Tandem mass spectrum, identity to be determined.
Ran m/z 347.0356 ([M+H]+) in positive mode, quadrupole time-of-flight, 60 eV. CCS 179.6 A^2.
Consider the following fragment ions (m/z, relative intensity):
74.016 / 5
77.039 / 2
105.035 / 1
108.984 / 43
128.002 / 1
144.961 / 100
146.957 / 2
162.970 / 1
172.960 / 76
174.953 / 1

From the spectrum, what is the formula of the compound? C17H12Cl2N2O2. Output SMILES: Cc1noc(-c2ccccc2)c1NC(=O)c1ccc(Cl)cc1Cl. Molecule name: 2,4-dichloro-N-(3-methyl-5-phenyl-1,2-oxazol-4-yl)benzamide.
